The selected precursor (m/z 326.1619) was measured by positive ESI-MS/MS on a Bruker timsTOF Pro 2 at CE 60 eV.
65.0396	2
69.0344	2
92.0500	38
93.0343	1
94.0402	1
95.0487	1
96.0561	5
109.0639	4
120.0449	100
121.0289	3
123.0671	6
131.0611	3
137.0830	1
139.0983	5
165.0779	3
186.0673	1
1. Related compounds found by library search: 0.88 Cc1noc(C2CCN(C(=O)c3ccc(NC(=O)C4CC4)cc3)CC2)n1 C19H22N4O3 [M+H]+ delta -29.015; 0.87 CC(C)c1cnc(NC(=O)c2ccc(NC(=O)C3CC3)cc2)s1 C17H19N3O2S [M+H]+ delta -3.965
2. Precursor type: [M+H]+
3. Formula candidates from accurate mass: C17H19N5O2 (+2.3 ppm), C14H23ClF3N3 (+4.2 ppm), C12H19F4N5O (+6.3 ppm), C14H29ClNO3P (-8.4 ppm); 31 CHNOPSFCl formulas within 10 ppm
4. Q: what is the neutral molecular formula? C17H19N5O2
5. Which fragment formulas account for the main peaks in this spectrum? 165.0779 C7H9N4O+; 139.0983 C6H11N4+; 131.0611 C8H7N2+; 123.0671 C5H7N4+; 120.0449 C7H6NO+; 96.0561 C4H6N3+; 92.0500 C6H6N+
6. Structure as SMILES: CN(C)c1ncncc1NC(=O)c1ccc(NC(=O)C2CC2)cc1
